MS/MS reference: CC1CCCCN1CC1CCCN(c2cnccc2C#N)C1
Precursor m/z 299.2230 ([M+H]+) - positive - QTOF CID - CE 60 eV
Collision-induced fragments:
| mz | rel. int. |
| :-: | :-: |
| 78.034 | 0.11 |
| 92.050 | 0.05 |
| 103.029 | 0.08 |
| 104.036 | 0.05 |
| 105.045 | 0.09 |
| 112.113 | 0.16 |
| 119.061 | 0.09 |
| 130.040 | 0.06 |
| 132.056 | 0.14 |
| 146.072 | 1.00 |
| 158.073 | 0.05 |
CCS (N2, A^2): 170.3
